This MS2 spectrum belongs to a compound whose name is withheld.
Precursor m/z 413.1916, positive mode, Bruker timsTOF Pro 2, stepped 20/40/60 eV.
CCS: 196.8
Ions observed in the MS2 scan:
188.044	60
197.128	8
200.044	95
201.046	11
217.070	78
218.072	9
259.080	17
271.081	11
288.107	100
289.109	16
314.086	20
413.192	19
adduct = [M+H]+
formula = C18H23F3N6O2
name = 3-[(cyclohexylcarbamoyl)amino]-N-{[6-(trifluoromethyl)-[1,2,4]triazolo[4,3-a]pyridin-3-yl]methyl}propanamide
smiles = O=C(CCNC(=O)NC1CCCCC1)NCc1nnc2ccc(C(F)(F)F)cn12
